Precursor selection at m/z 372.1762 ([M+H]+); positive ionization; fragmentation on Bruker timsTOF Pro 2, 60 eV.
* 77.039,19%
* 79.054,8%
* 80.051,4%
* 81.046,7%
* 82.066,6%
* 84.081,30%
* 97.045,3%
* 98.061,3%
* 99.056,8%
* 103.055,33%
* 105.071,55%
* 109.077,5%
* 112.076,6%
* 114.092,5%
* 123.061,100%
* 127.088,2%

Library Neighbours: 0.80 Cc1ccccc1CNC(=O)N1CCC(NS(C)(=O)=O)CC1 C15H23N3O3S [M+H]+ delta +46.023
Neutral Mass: 371.1679
Candidate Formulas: C10H26FN9OS2 (+0.9 ppm), C17H26FN3O3S (+2.8 ppm), C19H24F3NO3 (-5.1 ppm); 67 CHNOPSFCl formulas within 10 ppm
Formula: C17H26FN3O3S
Smiles: CCCS(=O)(=O)NC1CCN(C(=O)NCc2ccc(C)c(F)c2)CC1
